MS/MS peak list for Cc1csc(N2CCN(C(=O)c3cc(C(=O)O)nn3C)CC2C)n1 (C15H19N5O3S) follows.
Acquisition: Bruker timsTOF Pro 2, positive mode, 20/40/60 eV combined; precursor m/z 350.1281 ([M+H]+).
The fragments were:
small (<5%):
84.081 [C5H10N+] / 109.040 [C5H5N2O+] / 115.033 [C4H7N2S+] / 151.087 / 155.065 [C7H11N2S+] / 168.060 [C7H10N3S+] / 178.062 [C8H8N3O2+] / 275.098 [C13H15N4OS+]
medium (5-30%):
81.046 [C4H5N2+] / 112.076 [C6H10NO+] / 141.048 [C6H9N2S+] / 236.103 [C11H14N3O3+] / 306.139 [C14H20N5OS+] / 332.118 [C15H18N5O2S+]
large (>30%):
153.030 [C6H5N2O3+] / 350.129 [C15H20N5O3S+]
